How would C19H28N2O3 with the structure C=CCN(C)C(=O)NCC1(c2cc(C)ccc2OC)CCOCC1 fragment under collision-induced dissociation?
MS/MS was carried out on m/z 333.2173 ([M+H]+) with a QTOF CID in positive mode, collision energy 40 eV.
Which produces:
[72.081, 42], [98.061, 100], [105.071, 32], [135.081, 39], [149.060, 32], [158.073, 24], [173.096, 32], [186.104, 31]
